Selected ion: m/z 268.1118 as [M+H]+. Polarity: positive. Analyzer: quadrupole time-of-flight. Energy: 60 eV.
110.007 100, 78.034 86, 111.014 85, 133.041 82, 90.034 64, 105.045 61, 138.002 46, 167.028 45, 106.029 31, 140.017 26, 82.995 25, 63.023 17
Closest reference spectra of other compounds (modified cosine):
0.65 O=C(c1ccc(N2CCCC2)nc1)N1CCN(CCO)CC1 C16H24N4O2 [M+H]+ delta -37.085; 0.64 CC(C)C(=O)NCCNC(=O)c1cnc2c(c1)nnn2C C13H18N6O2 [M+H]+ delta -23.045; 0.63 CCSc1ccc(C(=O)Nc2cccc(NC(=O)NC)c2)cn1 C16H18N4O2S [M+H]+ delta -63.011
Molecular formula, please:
C12H17N3O2S
Structure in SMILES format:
CCSc1ccc(C(=O)NCC(=O)N(C)C)cn1
